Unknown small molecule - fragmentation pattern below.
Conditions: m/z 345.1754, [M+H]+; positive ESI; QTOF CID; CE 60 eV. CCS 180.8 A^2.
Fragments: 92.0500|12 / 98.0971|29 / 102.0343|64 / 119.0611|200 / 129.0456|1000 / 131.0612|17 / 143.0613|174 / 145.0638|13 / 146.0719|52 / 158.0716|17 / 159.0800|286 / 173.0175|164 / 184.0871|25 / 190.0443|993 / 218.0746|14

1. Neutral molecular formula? C18H24N4OS
2. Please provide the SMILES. CC(SCc1nc(N)c2ccccc2n1)C(=O)N1CCCCCC1
